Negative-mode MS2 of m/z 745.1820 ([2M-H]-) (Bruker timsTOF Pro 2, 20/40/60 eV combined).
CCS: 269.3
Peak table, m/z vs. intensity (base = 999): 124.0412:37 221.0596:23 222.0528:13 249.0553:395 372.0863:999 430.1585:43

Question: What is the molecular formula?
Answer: C22H15NO5
Question: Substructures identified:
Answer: lactam, phenol, benzene ring, furan
Question: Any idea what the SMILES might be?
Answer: O=C1c2oc3ccccc3c(=O)c2C(c2ccc(O)cc2)N1Cc1ccco1
